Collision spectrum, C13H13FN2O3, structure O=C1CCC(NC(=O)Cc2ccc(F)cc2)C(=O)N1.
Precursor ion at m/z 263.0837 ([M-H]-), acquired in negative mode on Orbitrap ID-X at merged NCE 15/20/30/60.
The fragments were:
(127.0508,100) [C5H7N2O2-]  (263.0837,20) [C13H12FN2O3-]  (135.0248,18) [C8H4FO-]  (41.9983,11) [CNO-]  (109.0406,7) [C5H5N2O-]  (82.0298,4) [C4H4NO-]  (67.0301,3) [C3H3N2-]
